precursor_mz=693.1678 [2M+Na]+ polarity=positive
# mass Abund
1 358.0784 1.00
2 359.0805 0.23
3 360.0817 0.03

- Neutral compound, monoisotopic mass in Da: 335.0882
- So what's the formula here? C16H12F3N3O2
- Instrument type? Bruker timsTOF Pro 2
- Which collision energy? stepped 20/40/60 eV
- CCS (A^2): 257.2
